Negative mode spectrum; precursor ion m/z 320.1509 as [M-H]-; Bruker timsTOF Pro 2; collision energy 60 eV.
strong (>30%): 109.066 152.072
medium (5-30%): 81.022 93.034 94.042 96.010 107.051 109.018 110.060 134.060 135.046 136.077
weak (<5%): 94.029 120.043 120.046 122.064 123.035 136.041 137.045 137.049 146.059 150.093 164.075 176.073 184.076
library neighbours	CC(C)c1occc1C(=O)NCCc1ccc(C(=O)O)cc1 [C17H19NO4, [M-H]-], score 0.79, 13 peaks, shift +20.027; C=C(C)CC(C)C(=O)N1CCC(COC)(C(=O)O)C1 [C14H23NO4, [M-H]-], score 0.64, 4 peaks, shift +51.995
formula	C17H23NO5
precursor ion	C17H22NO5-
fragments	152.072 C8H10NO2-; 136.077 C8H10NO-; 134.060 C8H8NO-; 109.066 C7H9O-; 107.051 C7H7O-
groups	carboxylic acid; amide; furan
smiles	CC(C)c1occc1C(=O)NC1CCOC2(C1)CC(C(=O)O)C2
